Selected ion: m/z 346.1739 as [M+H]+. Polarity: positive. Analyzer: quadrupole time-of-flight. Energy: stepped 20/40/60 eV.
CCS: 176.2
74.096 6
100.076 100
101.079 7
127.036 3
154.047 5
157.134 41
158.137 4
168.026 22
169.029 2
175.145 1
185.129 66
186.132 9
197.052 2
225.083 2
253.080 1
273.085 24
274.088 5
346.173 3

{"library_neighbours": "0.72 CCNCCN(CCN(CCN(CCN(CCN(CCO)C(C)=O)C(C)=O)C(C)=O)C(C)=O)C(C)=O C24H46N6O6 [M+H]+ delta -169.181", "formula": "C16H22F3N3O2", "fragments": "185.129 C9H17N2O2+; 157.134 C8H17N2O+; 100.076 C5H10NO+", "smiles": "CCN(CC(=O)Nc1ccccc1C(F)(F)F)C(=O)N(C)C(C)C"}
